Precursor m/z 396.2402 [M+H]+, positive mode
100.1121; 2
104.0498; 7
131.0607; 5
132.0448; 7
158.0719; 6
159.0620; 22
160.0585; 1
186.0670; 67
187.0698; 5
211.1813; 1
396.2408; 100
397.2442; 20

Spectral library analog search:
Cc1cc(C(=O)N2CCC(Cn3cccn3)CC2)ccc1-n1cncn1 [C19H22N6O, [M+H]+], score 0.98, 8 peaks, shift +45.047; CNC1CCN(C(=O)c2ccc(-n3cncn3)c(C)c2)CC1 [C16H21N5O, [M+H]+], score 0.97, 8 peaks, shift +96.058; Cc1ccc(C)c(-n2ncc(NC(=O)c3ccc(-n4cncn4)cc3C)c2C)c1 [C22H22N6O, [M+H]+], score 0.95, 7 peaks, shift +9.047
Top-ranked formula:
C22H29N5O2
Which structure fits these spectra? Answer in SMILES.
Cc1cc(-n2cncn2)ccc1C(=O)N1CCC(C(=O)N2CCCC(C)C2)CC1
Instrument:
Bruker timsTOF Pro 2
Collision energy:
20/40/60 eV combined
CCS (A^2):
218.6
